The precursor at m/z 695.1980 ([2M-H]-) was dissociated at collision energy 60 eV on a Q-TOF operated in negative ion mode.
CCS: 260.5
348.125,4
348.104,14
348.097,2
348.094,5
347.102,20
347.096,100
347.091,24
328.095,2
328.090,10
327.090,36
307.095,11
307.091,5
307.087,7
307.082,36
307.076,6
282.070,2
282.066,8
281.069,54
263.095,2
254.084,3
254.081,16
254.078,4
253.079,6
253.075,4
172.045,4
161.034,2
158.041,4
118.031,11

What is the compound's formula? C16H14F2N4O3. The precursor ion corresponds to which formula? C32H27F4N8O6-. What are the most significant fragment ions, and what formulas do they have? 347.096 C16H13F2N4O3-; 327.090 C16H12FN4O3-. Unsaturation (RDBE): 11. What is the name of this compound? 6-(2,2-difluoroethoxy)-N-[3-(furan-2-yl)-1-methyl-1H-pyrazol-5-yl]pyridine-3-carboxamide. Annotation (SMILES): Cn1nc(-c2ccco2)cc1NC(=O)c1ccc(OCC(F)F)nc1.
